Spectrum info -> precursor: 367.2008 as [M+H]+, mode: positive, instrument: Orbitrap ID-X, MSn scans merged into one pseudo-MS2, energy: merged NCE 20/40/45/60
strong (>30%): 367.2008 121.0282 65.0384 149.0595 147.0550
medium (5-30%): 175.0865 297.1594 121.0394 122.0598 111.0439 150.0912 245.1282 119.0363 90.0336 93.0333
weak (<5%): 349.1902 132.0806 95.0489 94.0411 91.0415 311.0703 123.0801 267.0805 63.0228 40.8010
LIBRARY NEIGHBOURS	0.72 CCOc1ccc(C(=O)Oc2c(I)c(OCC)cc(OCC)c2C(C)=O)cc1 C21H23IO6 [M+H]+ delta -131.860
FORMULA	C22H26N2O3
PRECURSOR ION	C22H27N2O3+
FRAGMENTS	297.1594 C18H21N2O2+, 245.1282 C14H17N2O2+, 175.0865 C10H11N2O+, 149.0595 C9H9O2+, 122.0598 C7H8NO+, 121.0282 C7H5O2+, 119.0363 C7H5NO+, 65.0384 C5H5+
GROUPS	amide, benzene ring
SMILES	CCOc1ccc(C(=O)Nc2ccc3c(c2)N(C(=O)C(C)C)CCC3)cc1
